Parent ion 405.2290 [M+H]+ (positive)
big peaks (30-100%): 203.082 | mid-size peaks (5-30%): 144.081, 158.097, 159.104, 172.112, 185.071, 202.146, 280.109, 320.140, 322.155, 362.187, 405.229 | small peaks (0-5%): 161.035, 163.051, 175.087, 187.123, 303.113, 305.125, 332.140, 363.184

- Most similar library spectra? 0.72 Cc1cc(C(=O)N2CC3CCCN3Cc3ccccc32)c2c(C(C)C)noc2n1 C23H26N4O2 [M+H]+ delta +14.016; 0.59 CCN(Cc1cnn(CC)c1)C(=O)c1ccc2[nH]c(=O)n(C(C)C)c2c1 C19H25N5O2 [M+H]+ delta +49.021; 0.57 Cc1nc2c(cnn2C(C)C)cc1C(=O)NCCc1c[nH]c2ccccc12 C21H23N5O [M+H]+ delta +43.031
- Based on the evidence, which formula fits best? C24H28N4O2
- Predicted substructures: amide, tertiary amine, benzene ring, pyridine, piperidine
- Inferred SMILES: Cc1ccc2c(c1)C1CN(C)CCC1N2C(=O)c1cc(C)nc2onc(C(C)C)c12
- Instrument: Bruker timsTOF Pro 2
- CE: 40 eV
- CCS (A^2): 203.6
